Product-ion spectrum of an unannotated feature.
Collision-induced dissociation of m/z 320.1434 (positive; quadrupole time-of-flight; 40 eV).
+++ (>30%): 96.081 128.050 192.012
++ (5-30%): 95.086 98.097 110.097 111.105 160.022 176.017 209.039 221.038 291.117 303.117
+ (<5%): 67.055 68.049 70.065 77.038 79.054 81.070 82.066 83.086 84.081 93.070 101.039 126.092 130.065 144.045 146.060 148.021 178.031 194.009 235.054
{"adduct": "[M+H]+", "formula": "C16H21N3O2S", "smiles": "CC1CCCN(S(=O)(=O)c2cccc3cccnc23)C1CN"}
